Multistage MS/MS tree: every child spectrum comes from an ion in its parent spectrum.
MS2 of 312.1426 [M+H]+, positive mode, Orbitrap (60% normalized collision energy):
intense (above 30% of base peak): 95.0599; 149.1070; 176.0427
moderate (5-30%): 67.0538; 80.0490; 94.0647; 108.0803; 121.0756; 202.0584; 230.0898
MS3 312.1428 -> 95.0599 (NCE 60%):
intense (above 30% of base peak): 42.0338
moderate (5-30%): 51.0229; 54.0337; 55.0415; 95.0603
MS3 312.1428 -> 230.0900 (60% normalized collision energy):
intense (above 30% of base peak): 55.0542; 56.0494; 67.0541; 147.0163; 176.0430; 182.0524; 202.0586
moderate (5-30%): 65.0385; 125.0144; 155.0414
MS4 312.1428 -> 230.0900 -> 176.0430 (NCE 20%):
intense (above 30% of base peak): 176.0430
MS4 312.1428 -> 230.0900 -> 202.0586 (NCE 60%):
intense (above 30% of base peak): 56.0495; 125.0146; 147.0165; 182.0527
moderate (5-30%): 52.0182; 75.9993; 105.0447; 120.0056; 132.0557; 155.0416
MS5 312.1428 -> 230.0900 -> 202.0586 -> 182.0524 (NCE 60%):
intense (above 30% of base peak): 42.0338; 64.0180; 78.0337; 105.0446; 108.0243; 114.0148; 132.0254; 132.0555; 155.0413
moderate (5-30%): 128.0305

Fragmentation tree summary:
C14H17F3N5+ -(C9H10F3N3)-> C5H7N2+
C14H17F3N5+ -(C4H6N2)-> C10H11F3N3+ -(C4H6)-> C6H5F3N3+
C14H17F3N5+ -(C4H6N2)-> C10H11F3N3+ -(C2H4)-> C8H7F3N3+ -(FH)-> C8H6F2N3+
Suggest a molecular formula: C14H16F3N5. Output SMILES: Cn1cc(C2CCCCN2c2cc(C(F)(F)F)ncn2)cn1.
